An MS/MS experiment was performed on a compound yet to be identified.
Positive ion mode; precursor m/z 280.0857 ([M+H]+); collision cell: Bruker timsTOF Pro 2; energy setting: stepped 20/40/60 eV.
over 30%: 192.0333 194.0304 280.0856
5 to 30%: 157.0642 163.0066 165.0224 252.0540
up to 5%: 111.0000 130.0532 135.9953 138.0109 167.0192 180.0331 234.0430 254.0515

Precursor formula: C13H15ClN3O2+
Name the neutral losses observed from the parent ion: C2H4 (ethylene) to 252.0540, C4H8O2 (C4H8O2) to 192.0333
Which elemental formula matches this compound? C13H14ClN3O2
Key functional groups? ester, aniline nitrogen, benzene ring, pyrimidine, aryl chloride
Annotated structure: CCOC(=O)CCNc1ncnc2cc(Cl)ccc12
Structure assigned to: ethyl 3-[(7-chloroquinazolin-4-yl)amino]propanoate
